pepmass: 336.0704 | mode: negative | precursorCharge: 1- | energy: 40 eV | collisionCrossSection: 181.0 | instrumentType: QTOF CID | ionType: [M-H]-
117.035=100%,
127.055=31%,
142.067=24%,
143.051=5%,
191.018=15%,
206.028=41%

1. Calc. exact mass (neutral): 337.0773
2. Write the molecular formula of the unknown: C19H15NO3S
3. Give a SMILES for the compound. O=S(=O)(NCc1cc2ccccc2o1)c1ccc2ccccc2c1
